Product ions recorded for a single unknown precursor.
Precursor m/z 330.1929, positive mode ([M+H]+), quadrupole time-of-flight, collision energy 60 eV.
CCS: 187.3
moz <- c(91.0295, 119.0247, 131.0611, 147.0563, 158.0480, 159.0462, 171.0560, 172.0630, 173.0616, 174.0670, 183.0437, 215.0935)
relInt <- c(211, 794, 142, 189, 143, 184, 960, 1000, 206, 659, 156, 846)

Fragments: 215.0935 C11H11N4O+, 174.0670 C9H8N3O+, 171.0560 C10H7N2O+, 119.0247 C6H3N2O+, 91.0295 C5H3N2+
Formula: C17H23N5O2
Rdbe: 9
Smiles: Cc1cc(C)n(-c2ccc(NC(=O)N3CCCC(O)C3C)cn2)n1
